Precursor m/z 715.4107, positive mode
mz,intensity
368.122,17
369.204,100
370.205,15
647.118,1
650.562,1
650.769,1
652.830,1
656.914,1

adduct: [2M+Na]+
neutral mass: 346.2117
formula: C17H26N6O2
instrument: Bruker timsTOF Pro 2
collision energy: 20 eV
ccs: 249.3
